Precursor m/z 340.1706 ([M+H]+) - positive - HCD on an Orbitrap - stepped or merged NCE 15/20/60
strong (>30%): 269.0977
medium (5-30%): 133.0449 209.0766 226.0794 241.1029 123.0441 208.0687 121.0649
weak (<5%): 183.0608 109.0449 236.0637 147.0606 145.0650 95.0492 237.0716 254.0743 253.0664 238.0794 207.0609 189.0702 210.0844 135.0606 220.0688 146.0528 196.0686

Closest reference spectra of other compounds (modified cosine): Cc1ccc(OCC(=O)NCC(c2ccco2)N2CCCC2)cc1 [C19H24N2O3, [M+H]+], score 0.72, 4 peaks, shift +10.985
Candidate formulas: C21H22FNO2 (-0.4 ppm), C11H20F3N7O2 (+0.8 ppm), C16H23ClFN5 (+2.1 ppm), C14H22FN7S (-2.4 ppm), C12H25N3O8 (-2.5 ppm); 20 CHNOPSFCl formulas within 5 ppm
From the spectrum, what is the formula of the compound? C21H22FNO2
Major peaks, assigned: 269.0977 C17H14FO2+; 209.0766 C15H10F+; 133.0449 C9H6F+
Rings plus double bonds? 11
Compound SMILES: COc1ccc2c(c1)C(c1ccc(F)cc1)=C(CN1CCCC1)CO2
